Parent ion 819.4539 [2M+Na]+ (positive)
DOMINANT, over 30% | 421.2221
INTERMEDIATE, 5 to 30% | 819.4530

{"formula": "C22H30N4O3", "fragments": "421.2221 C22H30N4NaO3+", "instrument": "Bruker timsTOF Pro 2", "collision_energy": "20 eV", "ccs": "289.5"}
